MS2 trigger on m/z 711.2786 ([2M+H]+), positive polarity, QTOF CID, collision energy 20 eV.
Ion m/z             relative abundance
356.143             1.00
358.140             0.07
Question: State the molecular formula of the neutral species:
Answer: C19H21N3O2S
